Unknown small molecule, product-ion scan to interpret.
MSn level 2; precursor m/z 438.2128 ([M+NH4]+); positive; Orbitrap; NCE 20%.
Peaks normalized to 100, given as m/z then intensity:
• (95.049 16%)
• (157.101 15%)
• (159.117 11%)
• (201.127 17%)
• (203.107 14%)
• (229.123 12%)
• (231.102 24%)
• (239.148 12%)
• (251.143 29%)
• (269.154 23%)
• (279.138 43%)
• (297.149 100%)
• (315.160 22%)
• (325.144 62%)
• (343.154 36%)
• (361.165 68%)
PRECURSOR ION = C22H32NO8+
FORMULA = C22H28O8
RDBE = 9
GROUPS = ester, lactone, alcohol, furan, epoxide
NAME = Teumarin
SMILES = CC(=O)OCC12C(O)CC(C)C3(CC(c4ccoc4)OC3=O)C1CC(O)CC21CO1
MAIN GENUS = Teucrium
